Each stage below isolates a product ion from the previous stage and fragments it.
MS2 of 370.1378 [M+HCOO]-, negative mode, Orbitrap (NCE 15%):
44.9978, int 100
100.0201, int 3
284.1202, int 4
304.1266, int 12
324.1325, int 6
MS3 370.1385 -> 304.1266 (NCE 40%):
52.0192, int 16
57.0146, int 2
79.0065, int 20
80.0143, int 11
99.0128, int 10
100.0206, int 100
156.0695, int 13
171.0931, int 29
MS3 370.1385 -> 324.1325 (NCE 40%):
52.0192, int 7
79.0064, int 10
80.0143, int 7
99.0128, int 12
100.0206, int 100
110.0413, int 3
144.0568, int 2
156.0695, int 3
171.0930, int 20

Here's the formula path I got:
C17H19F3N3O3- -(CH3FO2)-> C16H16F2N3O-
C17H19F3N3O3- -(CH2O2)-> C16H17F3N3O-
FORMULA	C16H18F3N3O
NAME	4,4,4-trifluoro-N-{2-[4-(1-methyl-1H-pyrazol-5-yl)phenyl]ethyl}butanamide
SMILES	FC(F)(F)CCC(=O)NCCc1ccc(-c2ccnn2C)cc1
